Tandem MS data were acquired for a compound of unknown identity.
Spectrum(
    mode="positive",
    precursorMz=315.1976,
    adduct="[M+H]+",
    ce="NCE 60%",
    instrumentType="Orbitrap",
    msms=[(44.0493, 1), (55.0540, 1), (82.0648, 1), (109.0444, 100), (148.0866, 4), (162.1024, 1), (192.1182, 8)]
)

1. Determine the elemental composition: C18H23FN4
2. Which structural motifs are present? tertiary amine, benzene ring, piperidine, pyrimidine, aryl fluoride
3. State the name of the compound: N-{1-[(2-fluorophenyl)methyl]piperidin-3-yl}-N,5-dimethylpyrimidin-2-amine
4. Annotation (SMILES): c1cccc(F)c1CN1CCCC(N(C)c2ncc(C)cn2)C1
